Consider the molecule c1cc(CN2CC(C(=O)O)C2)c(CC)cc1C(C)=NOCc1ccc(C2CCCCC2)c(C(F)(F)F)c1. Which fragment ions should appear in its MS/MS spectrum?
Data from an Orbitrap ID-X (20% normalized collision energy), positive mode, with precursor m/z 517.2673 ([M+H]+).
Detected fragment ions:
mz 160.1122 intensity 80
mz 178.1229 intensity 268
mz 239.1044 intensity 65
mz 348.1570 intensity 32
mz 416.2201 intensity 999
mz 517.2669 intensity 124
